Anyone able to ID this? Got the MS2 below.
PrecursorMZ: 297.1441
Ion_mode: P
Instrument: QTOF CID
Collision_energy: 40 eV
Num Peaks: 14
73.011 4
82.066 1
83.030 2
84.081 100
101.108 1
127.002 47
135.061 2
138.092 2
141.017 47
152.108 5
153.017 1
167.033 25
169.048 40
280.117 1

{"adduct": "[M+H]+", "formula": "C15H21FN2OS", "smiles": "CC(CSc1ccc(F)cc1)C(=O)NC1CCCNC1"}
